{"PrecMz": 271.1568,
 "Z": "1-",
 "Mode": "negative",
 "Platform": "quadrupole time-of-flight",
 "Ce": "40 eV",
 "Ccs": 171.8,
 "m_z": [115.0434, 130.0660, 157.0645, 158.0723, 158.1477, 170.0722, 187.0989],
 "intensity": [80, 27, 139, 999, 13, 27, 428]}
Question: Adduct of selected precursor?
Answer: [M-H]-
Question: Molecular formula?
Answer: C15H20N4O
Question: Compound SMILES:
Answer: CC(C)CC(=O)NCCc1nc(-c2ccccc2)n[nH]1
